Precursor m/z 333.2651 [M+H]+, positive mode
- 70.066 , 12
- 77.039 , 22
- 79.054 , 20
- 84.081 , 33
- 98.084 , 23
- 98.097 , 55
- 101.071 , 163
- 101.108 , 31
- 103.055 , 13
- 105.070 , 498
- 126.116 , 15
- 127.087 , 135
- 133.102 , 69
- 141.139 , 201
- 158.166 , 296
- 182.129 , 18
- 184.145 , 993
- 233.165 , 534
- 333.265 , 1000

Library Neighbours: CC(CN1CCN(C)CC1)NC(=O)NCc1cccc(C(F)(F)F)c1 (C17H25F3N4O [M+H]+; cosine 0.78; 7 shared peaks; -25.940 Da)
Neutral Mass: 332.2576
Formula: C19H32N4O
Fragments: 233.165 C14H21N2O+, 184.145 C9H18N3O+, 158.166 C8H20N3+, 141.139 C8H17N2+, 105.070 C8H9+
Smiles: Cc1cccc(C(C)CNC(=O)NC(C)CN2CCN(C)CC2)c1
Name: 1-[2-(3-methylphenyl)propyl]-3-[1-(4-methylpiperazin-1-yl)propan-2-yl]urea
Instrument: Bruker timsTOF Pro 2
Collision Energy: stepped 20/40/60 eV
Ccs: 182.2
